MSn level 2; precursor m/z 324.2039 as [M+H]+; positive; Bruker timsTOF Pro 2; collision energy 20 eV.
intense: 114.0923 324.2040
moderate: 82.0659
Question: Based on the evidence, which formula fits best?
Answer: C15H25N5O3
Question: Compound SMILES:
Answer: n1oc(C)nc1CN1CCN(C(=O)C2CC(OC)CN2C)CC1
